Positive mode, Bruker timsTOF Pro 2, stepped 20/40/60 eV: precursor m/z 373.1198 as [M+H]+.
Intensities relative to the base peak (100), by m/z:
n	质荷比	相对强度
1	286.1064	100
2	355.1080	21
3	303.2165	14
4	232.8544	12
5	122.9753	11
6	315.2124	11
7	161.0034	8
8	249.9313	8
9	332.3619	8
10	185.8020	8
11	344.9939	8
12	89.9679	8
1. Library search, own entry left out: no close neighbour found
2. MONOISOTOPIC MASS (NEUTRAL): 372.1121
3. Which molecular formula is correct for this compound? C19H17FN2O5
4. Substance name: 5-{[(7-fluoro-2-oxo-1,2,3,4-tetrahydroquinolin-4-yl)formamido]methyl}-2-methoxybenzoic acid
5. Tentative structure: COc1ccc(CNC(=O)C2CC(=O)Nc3cc(F)ccc32)cc1C(=O)O
